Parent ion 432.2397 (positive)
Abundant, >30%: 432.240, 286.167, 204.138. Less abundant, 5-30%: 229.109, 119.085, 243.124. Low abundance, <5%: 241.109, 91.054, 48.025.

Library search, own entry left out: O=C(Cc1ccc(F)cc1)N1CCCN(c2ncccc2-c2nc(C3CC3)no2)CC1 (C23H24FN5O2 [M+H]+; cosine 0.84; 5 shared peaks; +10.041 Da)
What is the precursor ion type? [M+H]+
Formula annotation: C25H29N5O2
Which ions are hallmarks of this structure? 91.054 = benzyl/tropylium
Name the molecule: 1-{4-[3-(3-CYCLOPROPYL-1,2,4-OXADIAZOL-5-YL)PYRIDIN-2-YL]-1,4-DIAZEPAN-1-YL}-2-PHENYLBUTAN-1-ONE
Deduced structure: CCC(C(=O)N1CCCN(c2ncccc2-c2nc(C3CC3)no2)CC1)c1ccccc1
Instrument: Orbitrap ID-X
Which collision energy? 20% (normalized)
